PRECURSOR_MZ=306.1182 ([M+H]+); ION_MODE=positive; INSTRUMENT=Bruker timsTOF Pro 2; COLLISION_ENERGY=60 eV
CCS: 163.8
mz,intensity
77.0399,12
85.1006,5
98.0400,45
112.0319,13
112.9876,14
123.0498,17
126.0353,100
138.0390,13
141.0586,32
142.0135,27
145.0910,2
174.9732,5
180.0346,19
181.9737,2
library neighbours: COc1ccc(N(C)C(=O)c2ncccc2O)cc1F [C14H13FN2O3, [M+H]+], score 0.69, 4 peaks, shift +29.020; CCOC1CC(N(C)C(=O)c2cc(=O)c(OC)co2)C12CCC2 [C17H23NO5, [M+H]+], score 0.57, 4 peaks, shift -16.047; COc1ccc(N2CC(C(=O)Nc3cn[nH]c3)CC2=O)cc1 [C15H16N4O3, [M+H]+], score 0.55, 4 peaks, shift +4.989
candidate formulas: C13H20FNO4S (+4.0 ppm), C9H19N7OS2 (+5.5 ppm), C14H13F2N5O (+6.9 ppm); 34 CHNOPSFCl formulas within 10 ppm
formula: C13H20FNO4S
fragments: 126.0353 C6H5FNO+; 112.0319 C6H5FO+; 98.0400 C5H5FN+
name: N-(4-fluoro-2-methoxyphenyl)-2-methoxy-3-methylbutane-1-sulfonamide
smiles: COc1cc(F)ccc1NS(=O)(=O)CC(OC)C(C)C
